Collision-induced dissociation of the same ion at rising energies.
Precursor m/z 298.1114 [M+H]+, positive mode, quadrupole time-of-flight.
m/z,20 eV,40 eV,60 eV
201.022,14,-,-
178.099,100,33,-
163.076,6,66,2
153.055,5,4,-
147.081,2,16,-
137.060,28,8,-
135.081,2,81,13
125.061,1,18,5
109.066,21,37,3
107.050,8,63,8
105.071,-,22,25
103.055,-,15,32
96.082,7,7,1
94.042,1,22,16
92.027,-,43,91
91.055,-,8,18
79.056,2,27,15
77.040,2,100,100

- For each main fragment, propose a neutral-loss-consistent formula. 201.022 C8H9O4S+; 137.060 C8H9O2+; 125.061 C7H9O2+; 109.066 C7H9O+; 107.050 C7H7O+; 94.042 C6H6O+; 92.027 C6H4O+; 91.055 C7H7+
- Top-ranked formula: C14H19NO4S
- Proposed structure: C=CCN(CC=C)S(=O)(=O)c1cc(OC)ccc1OC
